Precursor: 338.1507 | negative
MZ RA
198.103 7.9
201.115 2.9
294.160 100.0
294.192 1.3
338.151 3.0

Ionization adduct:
[M-H]-
Formulas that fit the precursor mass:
C11H22F5N3O3 (-0.5 ppm), C19H21N3O3 (-0.9 ppm), C14H30ClN3S2 (+3.0 ppm), C16H22FN3O4 (-4.3 ppm); 22 CHNOPSFCl formulas within 5 ppm
Which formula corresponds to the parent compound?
C19H21N3O3
What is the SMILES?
O=C(O)c1cccc(NCc2cccc(NC(=O)C3CCCC3)c2)n1
MS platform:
Orbitrap ID-X
CE:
30% (normalized)
